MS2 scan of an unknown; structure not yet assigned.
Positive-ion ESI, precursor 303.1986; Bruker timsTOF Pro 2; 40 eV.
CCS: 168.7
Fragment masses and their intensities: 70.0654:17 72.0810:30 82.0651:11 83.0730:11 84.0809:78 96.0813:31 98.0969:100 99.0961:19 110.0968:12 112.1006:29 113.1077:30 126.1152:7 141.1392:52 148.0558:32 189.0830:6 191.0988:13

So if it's [M+H]+, the molecule itself is 303.1986 - 1.0073 = 302.1913 Da.
The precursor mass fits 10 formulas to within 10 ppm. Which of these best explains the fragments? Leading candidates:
C14H24F2N4O -1.6 ppm, 79%
C17H23FN4 +2.1 ppm, 90%
C16H28ClFN2 -3.9 ppm, 79%
C9H22N10O2 -4.6 ppm, 79%
Fragment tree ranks C17H23FN4 first (+2.1 ppm, RDBE 8).
Taking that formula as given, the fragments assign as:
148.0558 C9H7FN+, loss of C8H17N3
141.1392 C8H17N2+, loss of C9H7FN2
98.0969 C6H12N+, loss of C11H12FN3
96.0813 C6H10N+, loss of C11H14FN3
84.0809 C5H10N+, loss of C12H14FN3
Explained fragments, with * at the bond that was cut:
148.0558 *c1ccnc2cc(F)ccc12
141.1392 *C(C)C1CN(C)CCN1C
This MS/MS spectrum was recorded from CC(Nc1ccnc2cc(F)ccc12)C1CN(C)CCN1C, which has the formula C17H23FN4.
